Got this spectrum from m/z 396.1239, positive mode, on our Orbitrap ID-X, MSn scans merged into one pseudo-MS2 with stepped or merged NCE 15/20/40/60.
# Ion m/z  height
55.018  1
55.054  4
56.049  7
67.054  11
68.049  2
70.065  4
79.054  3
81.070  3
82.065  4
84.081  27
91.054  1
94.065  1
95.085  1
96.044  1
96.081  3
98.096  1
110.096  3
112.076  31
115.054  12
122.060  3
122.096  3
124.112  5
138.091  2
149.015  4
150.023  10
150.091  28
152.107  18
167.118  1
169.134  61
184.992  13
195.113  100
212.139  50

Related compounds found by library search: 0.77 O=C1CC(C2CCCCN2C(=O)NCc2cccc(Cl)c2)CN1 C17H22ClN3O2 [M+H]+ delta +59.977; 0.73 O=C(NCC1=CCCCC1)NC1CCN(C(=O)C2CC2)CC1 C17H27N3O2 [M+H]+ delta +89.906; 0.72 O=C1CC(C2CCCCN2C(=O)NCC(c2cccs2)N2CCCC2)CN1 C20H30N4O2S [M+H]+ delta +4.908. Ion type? [M+H]+. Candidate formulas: C18H23ClN3O3P (+0.2 ppm), C13H28F2NO4PS2 (+0.2 ppm), C19H23Cl2N3O2 (-0.3 ppm), C15H24ClFN3O4P (-2.7 ppm), C11H21ClF3N5O5 (-4.3 ppm); 73 CHNOPSFCl formulas within 5 ppm. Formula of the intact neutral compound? C19H23Cl2N3O2. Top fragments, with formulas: 212.139 C10H18N3O2+; 195.113 C10H15N2O2+; 169.134 C9H17N2O+. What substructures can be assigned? lactam; urea; benzene ring; piperidine; aryl chloride. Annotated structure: O=C1CC(C2CCCCN2C(=O)NC2CCc3c2ccc(Cl)c3Cl)CN1.
